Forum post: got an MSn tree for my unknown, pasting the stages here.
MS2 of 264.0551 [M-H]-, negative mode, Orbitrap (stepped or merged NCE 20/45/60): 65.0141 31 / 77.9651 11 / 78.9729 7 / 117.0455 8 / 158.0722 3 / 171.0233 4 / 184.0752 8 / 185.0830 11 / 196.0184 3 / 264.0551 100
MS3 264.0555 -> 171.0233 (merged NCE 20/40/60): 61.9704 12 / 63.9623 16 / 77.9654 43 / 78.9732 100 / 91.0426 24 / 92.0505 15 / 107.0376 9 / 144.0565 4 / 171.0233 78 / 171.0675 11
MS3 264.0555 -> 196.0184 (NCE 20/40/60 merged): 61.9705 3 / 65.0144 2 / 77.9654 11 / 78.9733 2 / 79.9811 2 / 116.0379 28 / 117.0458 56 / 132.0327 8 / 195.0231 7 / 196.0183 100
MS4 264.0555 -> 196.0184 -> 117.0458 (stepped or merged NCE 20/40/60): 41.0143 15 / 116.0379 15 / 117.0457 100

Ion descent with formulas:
C10H10N5O2S- -(C4H3N3)-> C6H7N2O2S-
Question: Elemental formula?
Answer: C10H11N5O2S
Question: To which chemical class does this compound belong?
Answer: Benzenoids > Benzene and substituted derivatives > Benzenesulfonamides
Question: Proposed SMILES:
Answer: Nc1cc(Nc2ccc(S(N)(=O)=O)cc2)ncn1
Question: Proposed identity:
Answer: 4-[(6-AMINO-4-PYRIMIDINYL)AMINO]BENZENESULFONAMIDE
